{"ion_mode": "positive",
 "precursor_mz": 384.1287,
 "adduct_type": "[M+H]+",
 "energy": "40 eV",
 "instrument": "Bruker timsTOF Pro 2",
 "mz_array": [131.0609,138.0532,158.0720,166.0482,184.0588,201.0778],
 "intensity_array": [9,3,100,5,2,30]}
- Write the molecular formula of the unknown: C16H16F3N5O3
- Label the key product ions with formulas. 166.0482 C6H7F3NO+
- Can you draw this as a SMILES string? O=C(O)C1CN(C(=O)NCc2ncnn2-c2ccccc2)CC1C(F)(F)F
